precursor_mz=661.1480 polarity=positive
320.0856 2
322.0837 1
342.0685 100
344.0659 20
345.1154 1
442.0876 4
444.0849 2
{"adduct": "[2M+Na]+", "formula": "C14H16ClF2NO3", "instrument": "Bruker timsTOF Pro 2", "collision_energy": "20 eV", "ccs": "243.4"}
